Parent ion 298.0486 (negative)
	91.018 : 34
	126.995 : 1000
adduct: [M-H]-
formula: C13H14ClNO5
fragments: 126.995 C6H4ClO-, 91.018 C6H3O-
smiles: O(CC(=O)N1CCOCC1C(=O)O)c1ccccc1Cl
name: 4-[2-(2-chlorophenoxy)acetyl]morpholine-3-carboxylic acid
instrument: Bruker timsTOF Pro 2
collision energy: 60 eV
ccs: 167.2
